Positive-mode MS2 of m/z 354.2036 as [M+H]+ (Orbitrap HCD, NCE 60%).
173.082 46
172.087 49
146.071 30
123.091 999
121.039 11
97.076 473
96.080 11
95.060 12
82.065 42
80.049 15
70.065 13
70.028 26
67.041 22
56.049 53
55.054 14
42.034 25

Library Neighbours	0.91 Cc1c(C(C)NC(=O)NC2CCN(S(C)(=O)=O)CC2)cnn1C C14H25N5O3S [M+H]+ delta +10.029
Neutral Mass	353.1964
Formula	C18H23N7O
Smiles	Cc1c(C(C)NC(=O)N2CCN(c3ccc(C#N)cn3)CC2)cnn1C
